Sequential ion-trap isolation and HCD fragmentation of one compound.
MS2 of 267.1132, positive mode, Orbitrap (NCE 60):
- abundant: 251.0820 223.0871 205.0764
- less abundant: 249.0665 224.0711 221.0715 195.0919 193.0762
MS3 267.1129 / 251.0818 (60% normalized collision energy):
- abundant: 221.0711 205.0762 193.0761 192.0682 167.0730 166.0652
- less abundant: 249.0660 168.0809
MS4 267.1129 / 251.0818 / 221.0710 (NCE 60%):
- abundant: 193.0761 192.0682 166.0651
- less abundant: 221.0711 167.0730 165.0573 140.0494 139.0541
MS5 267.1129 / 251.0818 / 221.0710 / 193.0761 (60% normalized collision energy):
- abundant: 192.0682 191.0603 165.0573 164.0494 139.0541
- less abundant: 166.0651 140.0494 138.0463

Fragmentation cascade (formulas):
C16H15N2O2+, minus CH4 gives C15H11N2O2+, minus CH2O gives C14H9N2O+, minus CO gives C13H9N2+
Adduct: [M+H]+
Formula: C16H14N2O2
Class: Benzenoids / Benzene and substituted derivatives
Smiles: COc1ccc(C=C(C#N)c2cccnc2)cc1OC
